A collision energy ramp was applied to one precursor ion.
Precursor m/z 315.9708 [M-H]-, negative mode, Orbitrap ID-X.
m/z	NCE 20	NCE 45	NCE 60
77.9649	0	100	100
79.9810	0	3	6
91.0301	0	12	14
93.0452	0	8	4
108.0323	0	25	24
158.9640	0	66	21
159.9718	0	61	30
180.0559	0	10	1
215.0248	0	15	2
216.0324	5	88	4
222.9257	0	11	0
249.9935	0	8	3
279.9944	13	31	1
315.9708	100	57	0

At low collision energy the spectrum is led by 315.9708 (C11H8Cl2N3O2S-); at high energy, 77.9649 (NO2S-) takes over.
FRAGMENTS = 279.9944 C11H7ClN3O2S-, 159.9718 C6H4Cl2N-, 158.9640 C6H3Cl2N-, 91.0301 C5H3N2-, 77.9649 NO2S-
FORMULA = C11H9Cl2N3O2S
SMILES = NS(=O)(=O)c1cccnc1Nc1cccc(Cl)c1Cl
